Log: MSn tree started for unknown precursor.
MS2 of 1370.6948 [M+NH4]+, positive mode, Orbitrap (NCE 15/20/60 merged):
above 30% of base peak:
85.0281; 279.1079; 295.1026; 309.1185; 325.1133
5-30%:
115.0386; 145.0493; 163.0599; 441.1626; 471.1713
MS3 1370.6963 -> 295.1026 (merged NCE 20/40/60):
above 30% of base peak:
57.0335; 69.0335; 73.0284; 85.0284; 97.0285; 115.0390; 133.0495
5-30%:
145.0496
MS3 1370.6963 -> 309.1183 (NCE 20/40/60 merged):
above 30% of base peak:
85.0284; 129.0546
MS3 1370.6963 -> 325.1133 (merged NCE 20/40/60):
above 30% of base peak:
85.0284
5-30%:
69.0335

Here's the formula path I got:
C64H108NO30+ -(C53H89NO21)-> C11H19O9+
C64H108NO30+ -(C52H87NO21)-> C12H21O9+
C64H108NO30+ -(C52H87NO20)-> C12H21O10+
Top-ranked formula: C64H104O30. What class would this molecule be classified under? Prenol lipids / Terpene glycosides. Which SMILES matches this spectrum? CC1OC(OC2CCC3(C)C(CCC4(C)C3CC=C3C5CC(C)(C)CCC5(C(=O)OC5OC(CO)C(OC6OCC(OC7OCC(O)C(O)C7O)C(O)C6O)C(O)C5O)CCC34C)C2(C)C)C(O)C(O)C1OC1OC(CO)C(O)C(OC2OC(CO)C(O)C(O)C2O)C1O.
